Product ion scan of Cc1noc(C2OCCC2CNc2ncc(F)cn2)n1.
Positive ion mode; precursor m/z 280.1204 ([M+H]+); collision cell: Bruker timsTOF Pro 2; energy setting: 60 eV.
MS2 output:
**tall, > 30 %** 126.047 [C5H5FN3+] 99.036 [C4H4FN2+] 97.020 [C4H2FN2+]
**medium, 5–30 %** 77.013 [C4HN2+]
**short, ≤ 5 %** 79.029 [C4H3N2+] 72.024 106.039 [C5H4N3+] 83.049 [C5H7O+] 124.031 [C5H3FN3+] 70.009 84.025 69.044 [C3H5N2+]
